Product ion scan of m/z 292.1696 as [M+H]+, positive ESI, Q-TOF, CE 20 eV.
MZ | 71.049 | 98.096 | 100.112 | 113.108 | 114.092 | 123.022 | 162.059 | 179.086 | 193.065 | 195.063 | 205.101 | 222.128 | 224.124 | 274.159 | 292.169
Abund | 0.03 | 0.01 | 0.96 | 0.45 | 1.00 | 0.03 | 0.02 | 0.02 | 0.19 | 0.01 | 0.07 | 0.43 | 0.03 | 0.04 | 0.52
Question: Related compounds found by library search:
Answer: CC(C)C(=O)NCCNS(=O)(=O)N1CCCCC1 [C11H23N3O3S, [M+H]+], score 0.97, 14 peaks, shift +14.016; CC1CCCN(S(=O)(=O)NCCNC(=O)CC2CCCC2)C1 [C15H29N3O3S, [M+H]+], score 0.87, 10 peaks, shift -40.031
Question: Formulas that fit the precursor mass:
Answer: C12H25N3O3S (+2.3 ppm), C14H26ClNO3 (+7.6 ppm), C14H23F2NO3 (-7.8 ppm), C13H26NO4P (+8.2 ppm), C12H22FN3O4 (+9.9 ppm); 14 CHNOPSFCl formulas within 10 ppm
Question: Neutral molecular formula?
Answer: C12H25N3O3S
Question: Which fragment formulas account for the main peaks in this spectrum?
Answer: 274.159 C12H24N3O2S+, 222.128 C8H20N3O2S+, 205.101 C8H17N2O2S+, 193.065 C6H13N2O3S+, 123.022 C2H7N2O2S+, 114.092 C6H12NO+, 113.108 C6H13N2+, 100.112 C6H14N+
Question: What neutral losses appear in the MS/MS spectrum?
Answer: H2O (water) to 274.159
Question: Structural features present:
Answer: amide; sulfonamide
Question: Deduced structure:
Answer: C(=O)(NCCNS(=O)(=O)N1CCCCCC1)C(C)C
Question: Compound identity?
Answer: N-{2-[(azepane-1-sulfonyl)amino]ethyl}-2-methylpropanamide
